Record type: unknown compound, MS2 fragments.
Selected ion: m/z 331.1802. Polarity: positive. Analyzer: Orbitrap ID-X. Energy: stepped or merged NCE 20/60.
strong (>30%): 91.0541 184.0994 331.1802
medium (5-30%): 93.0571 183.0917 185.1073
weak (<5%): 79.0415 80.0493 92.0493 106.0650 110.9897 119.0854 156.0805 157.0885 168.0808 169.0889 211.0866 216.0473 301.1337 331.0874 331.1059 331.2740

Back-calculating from [M+H]+, 331.1802 - 1.0073 yields a neutral mass of 330.1729 Da.
Mass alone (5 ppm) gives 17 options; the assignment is C22H22N2O, error -0.9 ppm, RDBE 13.
Explaining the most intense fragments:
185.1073 C12H13N2+, loss of C10H10O
184.0994 C12H12N2+, loss of C10H11O
183.0917 C12H11N2+, loss of C10H12O
119.0854 C9H11+, loss of C13H12N2O
93.0571 C6H7N+, loss of C16H16NO
91.0541 C7H7+, loss of C15H16N2O; benzyl/tropylium
Fragment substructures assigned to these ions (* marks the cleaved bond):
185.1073 *Nc1ccc(Cc2ccncc2)cc1
184.0994 *Nc1ccc(Cc2ccncc2)cc1
183.0917 *Nc1ccc(Cc2ccncc2)cc1
119.0854 *C(CC)c1ccccc1
These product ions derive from CCC(C(=O)Nc1ccc(Cc2ccncc2)cc1)c1ccccc1, molecular formula C22H22N2O.
